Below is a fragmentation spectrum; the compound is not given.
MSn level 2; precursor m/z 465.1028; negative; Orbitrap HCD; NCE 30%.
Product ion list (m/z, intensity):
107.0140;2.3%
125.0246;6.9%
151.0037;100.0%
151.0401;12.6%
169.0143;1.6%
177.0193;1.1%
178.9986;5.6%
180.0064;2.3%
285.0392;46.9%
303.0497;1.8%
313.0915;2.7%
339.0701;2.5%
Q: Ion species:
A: [M-H]-
Q: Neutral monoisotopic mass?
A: 466.1111
Q: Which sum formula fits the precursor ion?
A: C21H21O12-
Q: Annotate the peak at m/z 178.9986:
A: C8H3O5-
Q: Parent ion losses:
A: C6H12O6 (a hexose) to 285.0392
Q: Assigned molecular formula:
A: C21H22O12
Q: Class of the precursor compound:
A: Phenylpropanoids and polyketides > Flavonoids > Flavonoid glycosides
Q: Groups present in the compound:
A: ketone, phenol, alcohol, glycoside, benzene ring
Q: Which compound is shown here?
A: Taxifolin-3-glucoside
Q: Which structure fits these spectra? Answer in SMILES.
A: O=C1c2c(O)cc(O)cc2OC(c2ccc(O)c(O)c2)C1OC1OC(CO)C(O)C(O)C1O
